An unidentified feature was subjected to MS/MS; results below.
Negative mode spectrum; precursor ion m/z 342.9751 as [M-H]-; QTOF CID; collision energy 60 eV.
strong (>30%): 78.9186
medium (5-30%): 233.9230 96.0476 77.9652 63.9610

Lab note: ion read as [M-H]-, so M = 342.9751 + 1.0073 = 343.9824 Da.
The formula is C12H13BrN2O3S (-1.9 ppm, RDBE 7).
Fragment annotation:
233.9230 C6H5BrNO2S-, loss of C6H7NO
78.9186 Br-, loss of C12H12N2O3S; bromide
77.9652 NO2S-, loss of C12H12BrNO
63.9610 O2S-, loss of C12H12BrN2O
The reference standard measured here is 3-(2-bromobenzenesulfonamido)-N-(prop-2-yn-1-yl)propanamide, C12H13BrN2O3S, C#CCNC(=O)CCNS(=O)(=O)c1ccccc1Br.
